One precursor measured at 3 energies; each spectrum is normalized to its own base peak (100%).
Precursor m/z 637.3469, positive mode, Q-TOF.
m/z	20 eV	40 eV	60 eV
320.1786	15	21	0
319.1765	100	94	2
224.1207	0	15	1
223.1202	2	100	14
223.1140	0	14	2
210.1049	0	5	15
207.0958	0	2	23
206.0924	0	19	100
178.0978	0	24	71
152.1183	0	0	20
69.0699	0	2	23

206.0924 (C10H12N3O2+) becomes the base peak at high energy, while 319.1765 (C16H23N4O3+) holds that role at low energy.
1. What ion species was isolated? [2M+H]+
2. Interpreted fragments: 319.1765 C16H23N4O3+; 223.1202 C10H15N4O2+; 206.0924 C10H12N3O2+; 178.0978 C9H12N3O+; 152.1183 C8H14N3+; 69.0699 C5H9+
3. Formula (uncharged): C16H22N4O3
4. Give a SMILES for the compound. CCn1cc(C#N)c(=O)n(CCCNC(=O)C2CCCC2)c1=O
5. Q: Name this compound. N-[3-(5-cyano-3-ethyl-2,6-dioxo-1,2,3,6-tetrahydropyrimidin-1-yl)propyl]cyclopentanecarboxamide
